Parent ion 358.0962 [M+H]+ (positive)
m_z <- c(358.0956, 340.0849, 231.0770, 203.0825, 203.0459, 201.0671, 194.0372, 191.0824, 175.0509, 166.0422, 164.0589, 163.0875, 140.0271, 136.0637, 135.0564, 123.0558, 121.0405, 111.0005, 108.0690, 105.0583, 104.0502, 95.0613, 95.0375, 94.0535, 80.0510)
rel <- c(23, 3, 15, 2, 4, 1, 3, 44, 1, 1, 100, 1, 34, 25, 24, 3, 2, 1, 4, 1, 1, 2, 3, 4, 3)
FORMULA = C18H16ClN3O3
FRAGMENTS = 231.0770 C12H11N2O3+, 191.0824 C10H11N2O2+, 140.0271 C7H7ClN+
SMILES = O=C1COc2cc(NC3CCN(c4cccc(Cl)c4)C3=O)ccc2N1
NAME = 7-{[1-(3-chlorophenyl)-2-oxopyrrolidin-3-yl]amino}-3,4-dihydro-2H-1,4-benzoxazin-3-one
INSTRUMENT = Bruker timsTOF Pro 2
COLLISION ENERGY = stepped 20/40/60 eV
CCS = 191.8
